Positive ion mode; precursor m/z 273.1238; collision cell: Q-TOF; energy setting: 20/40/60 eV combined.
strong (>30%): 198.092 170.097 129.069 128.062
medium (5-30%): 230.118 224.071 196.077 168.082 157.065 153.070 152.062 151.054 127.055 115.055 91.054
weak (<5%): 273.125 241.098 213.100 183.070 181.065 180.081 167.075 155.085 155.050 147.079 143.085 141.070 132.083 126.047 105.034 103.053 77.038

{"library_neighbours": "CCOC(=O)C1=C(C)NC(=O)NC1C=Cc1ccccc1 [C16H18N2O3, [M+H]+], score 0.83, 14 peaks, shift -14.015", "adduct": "[M+H]+", "candidate_formulas": "C15H16N2O3 (+1.6 ppm), C13H18F2N2S (+2.4 ppm), C12H17FN2O4 (-2.6 ppm), C10H16F4N2O2 (+6.4 ppm), C9H21ClN2O5 (+9.6 ppm); 27 CHNOPSFCl formulas within 10 ppm", "formula": "C15H16N2O3", "class": "Diazines", "smiles": "C1(=O)NC(C)=C(C(=O)OC)C(C=Cc2ccccc2)N1"}
